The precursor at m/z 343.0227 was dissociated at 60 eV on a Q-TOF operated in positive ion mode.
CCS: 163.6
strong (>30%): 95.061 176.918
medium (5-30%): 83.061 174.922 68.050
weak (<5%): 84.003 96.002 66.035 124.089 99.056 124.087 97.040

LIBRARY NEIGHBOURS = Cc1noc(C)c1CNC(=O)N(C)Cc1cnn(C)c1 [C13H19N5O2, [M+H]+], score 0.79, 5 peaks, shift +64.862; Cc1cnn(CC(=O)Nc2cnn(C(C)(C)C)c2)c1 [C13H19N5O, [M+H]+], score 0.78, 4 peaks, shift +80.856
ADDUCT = [M+H]+
FORMULA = C12H15BrN4OS
PRECURSOR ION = C12H16BrN4OS+
GROUPS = urea; thiophene; pyrazole; aryl bromide
SMILES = CN(Cc1cnn(C)c1)C(=O)NCc1cc(Br)cs1
